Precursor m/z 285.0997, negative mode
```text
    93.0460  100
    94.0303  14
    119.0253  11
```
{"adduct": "[M-H]-", "neutral_mass": "286.1066", "formula": "C14H14N4O3", "precursor_ion": "C14H13N4O3-", "fragments": "119.0253 C6H3N2O-; 94.0303 C5H4NO-; 93.0460 C5H5N2-", "groups": "amide; pyridine", "smiles": "O=C(CCNC(=O)c1ccc(O)nc1)Nc1ccncc1", "name": "3-[(6-hydroxypyridin-3-yl)formamido]-N-(pyridin-4-yl)propanamide", "instrument": "Bruker timsTOF Pro 2", "collision_energy": "60 eV", "ccs": "166.4"}
